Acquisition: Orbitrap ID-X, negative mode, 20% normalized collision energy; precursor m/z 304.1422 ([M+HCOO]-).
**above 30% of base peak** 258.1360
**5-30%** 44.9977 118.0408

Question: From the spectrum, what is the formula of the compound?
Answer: C13H17N5O
Question: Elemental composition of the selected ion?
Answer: C14H18N5O3-
Question: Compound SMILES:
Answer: CC1NCCCC1NC(=O)c1cnc2nccn2c1
Question: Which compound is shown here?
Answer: rac-N-[(2R,3R)-2-methylpiperidin-3-yl]imidazo[1,2-a]pyrimidine-6-carboxamide
